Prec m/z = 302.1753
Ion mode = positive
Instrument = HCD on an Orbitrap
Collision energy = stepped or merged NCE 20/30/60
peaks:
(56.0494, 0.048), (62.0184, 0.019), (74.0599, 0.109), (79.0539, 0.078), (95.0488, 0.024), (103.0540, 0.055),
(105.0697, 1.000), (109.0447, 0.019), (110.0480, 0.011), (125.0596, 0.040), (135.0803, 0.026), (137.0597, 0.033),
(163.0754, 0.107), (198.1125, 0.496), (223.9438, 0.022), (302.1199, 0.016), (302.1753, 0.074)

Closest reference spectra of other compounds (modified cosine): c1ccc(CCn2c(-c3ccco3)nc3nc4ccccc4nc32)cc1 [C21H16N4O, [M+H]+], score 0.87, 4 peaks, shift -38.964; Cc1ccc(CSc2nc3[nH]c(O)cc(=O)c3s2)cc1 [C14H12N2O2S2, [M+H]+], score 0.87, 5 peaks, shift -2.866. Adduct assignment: [M+H]+. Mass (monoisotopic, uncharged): 301.1678. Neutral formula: C18H23NO3. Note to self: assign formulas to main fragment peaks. 198.1125 C10H16NO3+; 105.0697 C8H9+; 74.0599 C3H8NO+. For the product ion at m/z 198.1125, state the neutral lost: C8H8. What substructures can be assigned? alcohol, methoxy, secondary amine, benzene ring. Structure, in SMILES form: COc1cccc(OCC(O)CNC(C)c2ccccc2)c1.
